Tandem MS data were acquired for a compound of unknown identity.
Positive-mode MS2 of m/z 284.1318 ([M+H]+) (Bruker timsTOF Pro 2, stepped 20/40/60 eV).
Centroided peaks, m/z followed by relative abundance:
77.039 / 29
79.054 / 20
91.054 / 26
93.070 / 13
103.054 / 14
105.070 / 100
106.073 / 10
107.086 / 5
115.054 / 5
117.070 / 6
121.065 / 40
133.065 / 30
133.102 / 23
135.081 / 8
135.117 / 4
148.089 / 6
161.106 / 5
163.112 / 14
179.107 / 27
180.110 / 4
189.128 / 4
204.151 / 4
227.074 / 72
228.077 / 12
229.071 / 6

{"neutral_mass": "283.1242", "precursor_ion": "C14H22NO3S+", "fragments": "227.074 C11H15O3S+, 121.065 C8H9O+, 105.070 C8H9+", "diagnostic_ions": "91.054 = benzyl/tropylium, 77.039 = phenyl", "formula": "C14H21NO3S", "rdbe": "5", "groups": "methoxy, sulfonamide, benzene ring", "name": "2-methoxy-4-methyl-N-(prop-2-en-1-yl)-5-(propan-2-yl)benzene-1-sulfonamide", "smiles": "C=CCNS(=O)(=O)c1cc(C(C)C)c(C)cc1OC"}
